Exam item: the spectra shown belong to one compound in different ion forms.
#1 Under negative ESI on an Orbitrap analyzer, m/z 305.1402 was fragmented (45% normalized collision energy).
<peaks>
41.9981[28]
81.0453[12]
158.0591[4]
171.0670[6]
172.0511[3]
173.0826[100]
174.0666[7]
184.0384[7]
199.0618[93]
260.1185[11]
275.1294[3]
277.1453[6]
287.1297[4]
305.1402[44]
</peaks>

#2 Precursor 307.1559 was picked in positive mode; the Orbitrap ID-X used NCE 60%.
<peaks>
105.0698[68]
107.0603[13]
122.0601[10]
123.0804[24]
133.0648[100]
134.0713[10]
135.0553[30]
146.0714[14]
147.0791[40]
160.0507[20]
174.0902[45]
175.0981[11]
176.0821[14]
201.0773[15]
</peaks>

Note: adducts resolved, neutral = 306.1475 from 305.1402 as [M-H]-; 306.1486 from 307.1559 as [M+H]+.
- Deduce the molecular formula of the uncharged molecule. C18H18N4O
- Formula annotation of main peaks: from the [M-H]- precursor, 199.0618 C10H7N4O-; 184.0384 C9H4N4O-; 173.0826 C9H9N4-; 81.0453 C4H5N2-; 41.9981 CNO-
- Structure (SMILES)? Cc1ccc(C)c(C(=O)Nc2ccc(-n3ccnc3C)nc2)c1
